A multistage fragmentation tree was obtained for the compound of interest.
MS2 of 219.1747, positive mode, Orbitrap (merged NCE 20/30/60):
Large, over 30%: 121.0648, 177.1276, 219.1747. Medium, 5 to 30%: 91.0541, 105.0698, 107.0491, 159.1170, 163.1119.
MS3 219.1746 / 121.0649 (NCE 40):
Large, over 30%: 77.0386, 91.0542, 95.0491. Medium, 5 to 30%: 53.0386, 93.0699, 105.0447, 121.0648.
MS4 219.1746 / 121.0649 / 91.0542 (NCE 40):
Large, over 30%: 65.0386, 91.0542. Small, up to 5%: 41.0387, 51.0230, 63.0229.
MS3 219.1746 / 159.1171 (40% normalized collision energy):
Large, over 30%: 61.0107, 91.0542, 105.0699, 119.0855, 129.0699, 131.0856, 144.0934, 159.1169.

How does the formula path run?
C15H23O+, minus C7H14 gives C8H9O+, minus CH2O gives C7H7+
C15H23O+, minus C3H8O gives C12H15+
1. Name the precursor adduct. [M+H]+
2. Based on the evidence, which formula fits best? C15H22O
3. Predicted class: Prenol lipids / Sesquiterpenoids
4. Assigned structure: CC1CCCC2=CC(=O)C3C(C3(C)C)C21C
5. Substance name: Aristolone
6. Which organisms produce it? Laurencia similis, Cyperus rotundus and others
